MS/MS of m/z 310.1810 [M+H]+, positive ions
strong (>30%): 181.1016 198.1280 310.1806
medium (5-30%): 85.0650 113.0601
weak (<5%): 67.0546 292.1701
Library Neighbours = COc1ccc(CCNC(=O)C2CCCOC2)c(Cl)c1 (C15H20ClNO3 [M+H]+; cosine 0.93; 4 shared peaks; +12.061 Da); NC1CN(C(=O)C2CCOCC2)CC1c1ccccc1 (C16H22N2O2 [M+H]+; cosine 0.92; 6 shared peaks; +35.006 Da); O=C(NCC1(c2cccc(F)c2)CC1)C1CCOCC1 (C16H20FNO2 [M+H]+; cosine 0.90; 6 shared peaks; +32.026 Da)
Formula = C20H23NO2
Fragments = 198.1280 C14H16N+; 181.1016 C14H13+; 113.0601 C6H9O2+; 85.0650 C5H9O+; 67.0546 C5H7+
Groups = amide; benzene ring
Smiles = O=C(NCCc1cccc(-c2ccccc2)c1)C1CCOCC1
Name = N-(2-{[1,1'-biphenyl]-3-yl}ethyl)oxane-4-carboxamide
Instrument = Bruker timsTOF Pro 2
Collision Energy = 20 eV
Ccs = 174.9
